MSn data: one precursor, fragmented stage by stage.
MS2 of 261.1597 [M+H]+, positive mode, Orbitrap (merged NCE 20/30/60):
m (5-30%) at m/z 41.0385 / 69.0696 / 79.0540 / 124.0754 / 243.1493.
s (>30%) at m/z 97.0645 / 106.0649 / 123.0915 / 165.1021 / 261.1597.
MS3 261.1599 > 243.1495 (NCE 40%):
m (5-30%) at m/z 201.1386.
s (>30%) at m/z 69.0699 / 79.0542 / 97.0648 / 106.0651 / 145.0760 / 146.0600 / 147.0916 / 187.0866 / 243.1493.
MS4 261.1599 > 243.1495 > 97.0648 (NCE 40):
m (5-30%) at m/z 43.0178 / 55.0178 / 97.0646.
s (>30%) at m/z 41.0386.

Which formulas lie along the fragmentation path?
C15H21N2O2+ -(H2O)-> C15H19N2O+ -(C9H10N2)-> C6H9O+
Q: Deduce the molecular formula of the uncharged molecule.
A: C15H20N2O2
Q: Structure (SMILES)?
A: CC(=O)Nc1cccc(NC(=O)C2CC2(C)C)c1C
